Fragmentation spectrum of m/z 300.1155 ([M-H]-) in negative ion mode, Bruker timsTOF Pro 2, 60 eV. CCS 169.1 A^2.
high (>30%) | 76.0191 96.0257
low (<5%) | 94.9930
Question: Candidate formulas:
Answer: C16H16FN3O2 (+0.4 ppm), C17H20NO2P (-1.3 ppm), C9H16FN9S (-1.9 ppm), C10H22Cl2FN5 (-2.8 ppm); 34 CHNOPSFCl formulas within 10 ppm
Question: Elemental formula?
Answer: C16H16FN3O2
Question: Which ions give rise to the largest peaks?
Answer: 96.0257 C5H3FN-, 76.0191 C5H2N-
Question: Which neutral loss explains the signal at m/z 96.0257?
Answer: C11H12N2O2
Question: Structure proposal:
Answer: n1ccc(C2OCCCC2NC(=O)c2ccncc2F)cc1
